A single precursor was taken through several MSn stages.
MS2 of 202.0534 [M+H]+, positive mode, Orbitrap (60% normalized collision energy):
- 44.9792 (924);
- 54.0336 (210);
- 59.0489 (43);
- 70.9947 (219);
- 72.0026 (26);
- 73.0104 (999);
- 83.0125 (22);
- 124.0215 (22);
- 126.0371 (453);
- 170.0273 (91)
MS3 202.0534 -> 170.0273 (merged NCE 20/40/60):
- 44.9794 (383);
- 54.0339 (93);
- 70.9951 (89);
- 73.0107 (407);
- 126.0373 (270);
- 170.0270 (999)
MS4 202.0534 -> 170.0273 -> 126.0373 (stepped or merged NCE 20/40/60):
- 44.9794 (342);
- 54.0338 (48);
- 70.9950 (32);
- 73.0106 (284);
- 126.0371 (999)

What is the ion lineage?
C8H12NO3S+ -(CH4O)-> C7H8NO2S+ -(CO2)-> C6H8NS+
Question: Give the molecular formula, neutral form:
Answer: C8H11NO3S
Question: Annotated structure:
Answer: COC(C)c1nc(C)c(C(=O)O)s1
